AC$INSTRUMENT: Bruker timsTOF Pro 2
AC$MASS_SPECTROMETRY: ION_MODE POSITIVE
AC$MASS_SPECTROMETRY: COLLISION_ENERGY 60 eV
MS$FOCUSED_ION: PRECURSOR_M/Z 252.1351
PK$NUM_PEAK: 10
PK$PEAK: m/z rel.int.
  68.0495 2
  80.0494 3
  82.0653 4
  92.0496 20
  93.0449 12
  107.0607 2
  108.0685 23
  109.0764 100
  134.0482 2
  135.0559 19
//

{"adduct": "[M+H]+", "neutral_mass": "251.1270", "precursor_ion": "C12H18N3O3+", "fragments": "135.0559 C7H7N2O+; 109.0764 C6H9N2+; 108.0685 C6H8N2+; 93.0449 C5H5N2+; 92.0496 C6H6N+; 82.0653 C5H8N+; 80.0494 C5H6N+", "formula": "C12H17N3O3", "rdbe": "6", "groups": "alcohol; urea; pyridine", "name": "3-[3-(hydroxymethyl)oxolan-3-yl]-1-(2-methylpyridin-4-yl)urea", "smiles": "C1OCCC1(CO)NC(=O)Nc1ccnc(C)c1"}
